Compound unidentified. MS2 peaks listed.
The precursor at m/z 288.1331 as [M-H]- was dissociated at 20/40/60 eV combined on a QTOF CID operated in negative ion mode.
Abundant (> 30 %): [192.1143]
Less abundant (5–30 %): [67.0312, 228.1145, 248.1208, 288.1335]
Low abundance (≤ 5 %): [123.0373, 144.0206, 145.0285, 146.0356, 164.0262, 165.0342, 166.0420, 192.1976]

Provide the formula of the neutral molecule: C13H18F3N3O. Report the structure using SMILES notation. O=C(c1cc[nH]n1)N(CCC(F)(F)F)C1CCCCC1.
